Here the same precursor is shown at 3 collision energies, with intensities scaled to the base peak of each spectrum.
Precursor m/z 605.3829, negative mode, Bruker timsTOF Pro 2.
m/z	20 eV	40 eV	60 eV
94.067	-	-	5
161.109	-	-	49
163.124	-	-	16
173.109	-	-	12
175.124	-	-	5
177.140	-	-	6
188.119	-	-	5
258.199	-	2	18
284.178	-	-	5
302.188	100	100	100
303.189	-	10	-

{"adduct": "[2M-H]-", "fragments": "302.188 C17H24N3O2-, 258.199 C16H24N3-, 173.109 C11H13N2-, 163.124 C10H15N2-, 161.109 C10H13N2-", "formula": "C17H25N3O2", "smiles": "C1Cc2nc(C(C)(C)C)ncc2CN1CC1(CC(=O)O)CC1", "name": "2-[1-({2-tert-butyl-5H,6H,7H,8H-pyrido[4,3-d]pyrimidin-6-yl}methyl)cyclopropyl]acetic acid"}
